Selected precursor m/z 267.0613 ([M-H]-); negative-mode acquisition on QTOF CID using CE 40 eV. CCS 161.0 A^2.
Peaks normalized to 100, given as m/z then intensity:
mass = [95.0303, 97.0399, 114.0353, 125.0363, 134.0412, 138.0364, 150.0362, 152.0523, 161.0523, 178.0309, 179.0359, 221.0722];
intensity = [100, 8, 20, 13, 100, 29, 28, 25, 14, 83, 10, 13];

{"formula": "C12H13FN2O2S", "smiles": "O=C(CNC(=O)c1ccc(F)cc1)NC1CSC1"}
